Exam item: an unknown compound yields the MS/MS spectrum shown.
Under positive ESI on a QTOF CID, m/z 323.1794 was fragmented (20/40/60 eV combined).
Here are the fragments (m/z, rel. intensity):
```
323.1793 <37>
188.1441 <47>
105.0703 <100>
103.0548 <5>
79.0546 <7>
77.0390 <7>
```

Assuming [M+H]+, what neutral mass results? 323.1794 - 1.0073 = 322.1721 Da.
29 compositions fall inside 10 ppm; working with C17H26N2O2S (+1.9 ppm; RDBE 6).
Taking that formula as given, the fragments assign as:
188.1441 C13H18N+, loss of C4H9NO2S
105.0703 C8H9+, loss of C9H18N2O2S
103.0548 C8H7+, loss of C9H20N2O2S
79.0546 C6H7+, loss of C11H20N2O2S
77.0390 C6H5+, loss of C11H22N2O2S; phenyl
All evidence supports C17H26N2O2S with the connectivity Cc1cccc(CN2CCC(N3CCS(=O)(=O)CC3)CC2)c1.
Exact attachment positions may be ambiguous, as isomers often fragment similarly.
